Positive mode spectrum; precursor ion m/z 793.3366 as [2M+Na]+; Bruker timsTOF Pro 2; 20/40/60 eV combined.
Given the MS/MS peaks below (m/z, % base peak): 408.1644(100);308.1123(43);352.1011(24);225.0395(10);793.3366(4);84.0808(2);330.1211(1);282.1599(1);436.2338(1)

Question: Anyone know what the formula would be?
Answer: C19H23N5O4
Question: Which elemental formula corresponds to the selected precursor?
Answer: C38H46N10NaO8+
Question: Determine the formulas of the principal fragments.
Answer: 408.1644 C19H23N5NaO4+, 352.1011 C15H15N5NaO4+, 308.1123 C14H15N5NaO2+
Question: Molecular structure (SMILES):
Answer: C1CCC(NC(=O)OC(C)(C)C)(c2noc(-c3cccc4[nH]c(=O)[nH]c34)n2)C1
